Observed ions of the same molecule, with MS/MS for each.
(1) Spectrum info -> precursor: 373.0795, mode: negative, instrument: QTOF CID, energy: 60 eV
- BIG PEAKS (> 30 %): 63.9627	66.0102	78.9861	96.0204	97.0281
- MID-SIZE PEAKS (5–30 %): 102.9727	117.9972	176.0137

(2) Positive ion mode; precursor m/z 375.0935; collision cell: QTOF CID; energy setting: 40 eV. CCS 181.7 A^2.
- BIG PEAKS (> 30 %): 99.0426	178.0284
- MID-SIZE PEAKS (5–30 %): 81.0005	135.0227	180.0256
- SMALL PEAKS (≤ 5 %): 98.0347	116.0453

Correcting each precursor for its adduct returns 374.0868 from 373.0795 as [M-H]-; 374.0862 from 375.0935 as [M+H]+.
Based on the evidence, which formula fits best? C14H16F2N4O4S. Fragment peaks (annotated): from the [M-H]- precursor, 176.0137 C4H6N3O3S-; 96.0204 C3H2N3O-; 78.9861 CH3O2S-; 66.0102 C2N3-; 63.9627 O2S-. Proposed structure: CC(CNC(=O)Nc1nc(CS(C)(=O)=O)no1)c1ccc(F)cc1F.
